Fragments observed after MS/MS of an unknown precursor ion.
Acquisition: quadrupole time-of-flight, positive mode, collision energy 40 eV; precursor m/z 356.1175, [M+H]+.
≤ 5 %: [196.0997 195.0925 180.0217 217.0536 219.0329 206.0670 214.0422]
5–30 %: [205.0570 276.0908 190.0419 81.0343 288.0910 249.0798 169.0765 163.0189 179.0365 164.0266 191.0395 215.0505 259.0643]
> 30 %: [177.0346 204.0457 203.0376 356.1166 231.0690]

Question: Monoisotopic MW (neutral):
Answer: 355.1088
Question: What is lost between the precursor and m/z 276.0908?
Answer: C5H4O
Question: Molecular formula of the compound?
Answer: C19H18ClN3O2
Question: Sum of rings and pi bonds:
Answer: 12
Question: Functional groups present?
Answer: amide, aniline nitrogen, benzene ring, pyridine, pyrrolidine, furan, aryl chloride
Question: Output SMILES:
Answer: O=C(NCc1ccco1)C1CCCN1c1ccnc2ccc(Cl)cc12
